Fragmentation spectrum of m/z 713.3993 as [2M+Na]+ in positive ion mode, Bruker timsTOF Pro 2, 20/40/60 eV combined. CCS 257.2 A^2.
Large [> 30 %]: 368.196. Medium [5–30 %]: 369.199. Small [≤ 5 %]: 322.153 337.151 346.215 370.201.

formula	C19H27N3O3
fragments	368.196 C19H27N3NaO3+
rdbe	8
smiles	C1(CNC(=O)NCCc2c[nH]c3cccc(OC)c23)CCCCC1O
